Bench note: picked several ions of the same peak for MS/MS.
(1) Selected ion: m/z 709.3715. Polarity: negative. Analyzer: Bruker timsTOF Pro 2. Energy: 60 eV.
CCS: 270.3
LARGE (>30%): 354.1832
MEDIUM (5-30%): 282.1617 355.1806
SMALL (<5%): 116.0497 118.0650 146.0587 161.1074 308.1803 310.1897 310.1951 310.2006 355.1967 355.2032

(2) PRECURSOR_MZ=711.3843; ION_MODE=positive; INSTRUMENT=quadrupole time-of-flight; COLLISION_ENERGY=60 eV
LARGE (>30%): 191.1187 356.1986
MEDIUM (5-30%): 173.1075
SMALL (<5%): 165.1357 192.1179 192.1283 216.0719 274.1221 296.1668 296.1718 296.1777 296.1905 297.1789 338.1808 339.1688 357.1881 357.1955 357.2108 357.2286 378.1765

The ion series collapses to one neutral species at 355.1894 from 709.3715 as [2M-H]-; 355.1885 from 711.3843 as [2M+H]+.
{"formula": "C20H25N3O3", "fragments": "from the [2M+H]+ precursor, 356.1986 C20H26N3O3+; 191.1187 C11H15N2O+; 173.1075 C11H13N2+", "smiles": "C1CCC(c2nn(C)cc2C(=O)Nc2ccc(CCC(=O)O)cc2)CC1", "name": "3-[4-(3-cyclohexyl-1-methyl-1H-pyrazole-4-amido)phenyl]propanoic acid"}
